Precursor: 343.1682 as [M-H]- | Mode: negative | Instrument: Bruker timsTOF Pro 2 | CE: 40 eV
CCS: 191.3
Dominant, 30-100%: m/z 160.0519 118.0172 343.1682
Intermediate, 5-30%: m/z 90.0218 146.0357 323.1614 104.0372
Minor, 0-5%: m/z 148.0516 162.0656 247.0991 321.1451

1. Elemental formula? C17H21FN6O
2. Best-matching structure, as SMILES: CN(CC1CC(F)CN1Cc1nccn1C)C(=O)c1c[nH]c(C#N)c1
